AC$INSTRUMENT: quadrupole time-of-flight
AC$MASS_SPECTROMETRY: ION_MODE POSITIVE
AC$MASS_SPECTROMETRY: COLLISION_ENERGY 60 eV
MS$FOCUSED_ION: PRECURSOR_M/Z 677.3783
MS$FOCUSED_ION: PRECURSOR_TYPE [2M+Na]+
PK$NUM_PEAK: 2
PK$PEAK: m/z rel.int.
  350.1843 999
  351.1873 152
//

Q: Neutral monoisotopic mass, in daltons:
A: 327.1947
Q: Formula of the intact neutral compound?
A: C19H25N3O2
Q: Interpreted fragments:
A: 350.1843 C19H25N3NaO2+
